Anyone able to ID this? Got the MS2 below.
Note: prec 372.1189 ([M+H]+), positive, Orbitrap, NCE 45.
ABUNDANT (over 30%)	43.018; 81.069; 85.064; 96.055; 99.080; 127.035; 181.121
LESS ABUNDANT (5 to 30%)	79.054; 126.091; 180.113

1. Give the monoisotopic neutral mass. 371.1115
2. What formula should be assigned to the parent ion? C16H20F2N3O3S+
3. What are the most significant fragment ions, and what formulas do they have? 96.055 C4H6N3+; 81.069 C6H9+; 43.018 C2H3O+
4. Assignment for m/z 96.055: C4H6N3+
5. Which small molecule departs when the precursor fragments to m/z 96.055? C12H14F2O3S
6. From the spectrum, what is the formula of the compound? C16H19F2N3O3S
7. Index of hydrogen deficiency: 8
8. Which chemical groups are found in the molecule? aniline nitrogen, sulfonamide, benzene ring, pyrazole, aryl fluoride
9. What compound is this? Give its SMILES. O=S(=O)(Cc1cc(F)ccc1F)Nc1cnn(CC2CCCCO2)c1
